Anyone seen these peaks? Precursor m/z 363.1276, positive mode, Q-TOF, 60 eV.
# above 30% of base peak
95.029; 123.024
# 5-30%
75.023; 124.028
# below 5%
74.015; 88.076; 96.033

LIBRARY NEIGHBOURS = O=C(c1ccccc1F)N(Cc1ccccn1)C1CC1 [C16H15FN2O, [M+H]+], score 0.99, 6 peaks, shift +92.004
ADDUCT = [M+H]+
FORMULA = C19H20ClFN2O2
FRAGMENTS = 123.024 C7H4FO+; 95.029 C6H4F+; 75.023 C6H3+
GROUPS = amide, tertiary amine, benzene ring, morpholine, aryl fluoride, aryl chloride
SMILES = O=C(NCC(c1ccc(Cl)cc1)N1CCOCC1)c1ccccc1F
